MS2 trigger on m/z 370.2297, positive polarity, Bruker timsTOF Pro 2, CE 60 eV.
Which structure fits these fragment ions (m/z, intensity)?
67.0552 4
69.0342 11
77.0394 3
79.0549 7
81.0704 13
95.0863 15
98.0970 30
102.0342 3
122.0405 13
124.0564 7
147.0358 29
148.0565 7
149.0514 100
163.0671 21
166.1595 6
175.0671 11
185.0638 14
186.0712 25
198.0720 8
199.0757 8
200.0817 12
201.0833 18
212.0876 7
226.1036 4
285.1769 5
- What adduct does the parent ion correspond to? [M+H]+
- From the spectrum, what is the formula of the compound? C22H28FN3O
- What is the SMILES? c1ccc(F)c(C#N)c1N1CCC(C2CCCCCN2C(=O)C2CC2)CC1
